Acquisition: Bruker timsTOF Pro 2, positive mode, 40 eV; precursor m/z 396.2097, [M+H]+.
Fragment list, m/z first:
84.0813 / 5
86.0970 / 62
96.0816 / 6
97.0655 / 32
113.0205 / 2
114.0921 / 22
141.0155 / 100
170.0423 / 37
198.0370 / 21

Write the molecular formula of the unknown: C20H27F2N3O3. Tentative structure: O=C(CNC(=O)c1ccc(F)c(F)c1)NCC1(N2CCCCC2)CCOCC1.
